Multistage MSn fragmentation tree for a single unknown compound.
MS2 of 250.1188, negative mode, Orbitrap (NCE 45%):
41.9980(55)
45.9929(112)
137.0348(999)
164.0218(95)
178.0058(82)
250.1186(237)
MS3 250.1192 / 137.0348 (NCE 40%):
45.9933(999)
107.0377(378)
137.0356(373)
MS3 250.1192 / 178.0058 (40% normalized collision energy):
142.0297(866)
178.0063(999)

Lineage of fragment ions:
C12H16N3O3-, minus C6H11NO gives C6H5N2O2-
{"adduct": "[M-H]-", "formula": "C12H17N3O3", "smiles": "CC(C)CC(N)C(=O)Nc1ccc([N+](=O)[O-])cc1"}
